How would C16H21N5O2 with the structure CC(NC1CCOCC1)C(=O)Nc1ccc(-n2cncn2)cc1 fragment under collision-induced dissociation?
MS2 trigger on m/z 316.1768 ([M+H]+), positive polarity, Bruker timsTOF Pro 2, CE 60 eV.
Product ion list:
84.081 <100> (C5H10N+);
173.082 <86> (C9H9N4+);
161.083 <56> (C8H9N4+);
134.072 <47>;
119.062 <37>;
117.046 <32>;
67.054 <31> (C5H7+);
65.039 <22> (C5H5+);
146.073 <22> (C8H8N3+);
128.106 <16> (C7H14NO+);
118.054 <15>;
107.060 <14> (C6H7N2+);
92.050 <9> (C6H6N+);
131.062 <9> (C8H7N2+);
119.055 <9>;
144.057 <9> (C8H6N3+);
133.063 <8>;
117.057 <7> (C8H7N+);
85.065 <7> (C5H9O+);
156.055 <7>
